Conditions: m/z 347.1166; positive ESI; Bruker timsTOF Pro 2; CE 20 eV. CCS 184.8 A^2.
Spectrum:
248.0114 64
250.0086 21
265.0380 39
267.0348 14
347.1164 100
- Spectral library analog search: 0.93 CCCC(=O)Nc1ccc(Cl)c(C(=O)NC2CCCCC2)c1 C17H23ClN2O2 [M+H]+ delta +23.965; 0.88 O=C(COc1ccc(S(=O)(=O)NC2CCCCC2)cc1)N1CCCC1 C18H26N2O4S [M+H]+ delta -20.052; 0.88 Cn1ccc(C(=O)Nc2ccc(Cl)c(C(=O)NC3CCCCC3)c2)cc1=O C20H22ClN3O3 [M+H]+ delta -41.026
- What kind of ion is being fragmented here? [M+H]+
- Calc. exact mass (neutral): 346.1084
- What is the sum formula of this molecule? C18H19ClN2O3
- Precursor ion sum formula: C18H20ClN2O3+
- Can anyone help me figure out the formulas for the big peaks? 265.0380 C12H10ClN2O3+; 248.0114 C12H7ClNO3+
- Substructures: amide, benzene ring, furan, aryl chloride
- SMILES: c1coc(C(=O)Nc2ccc(Cl)c(C(=O)NC3CCCCC3)c2)c1
- Which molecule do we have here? N-[4-chloro-3-(cyclohexylcarbamoyl)phenyl]furan-2-carboxamide
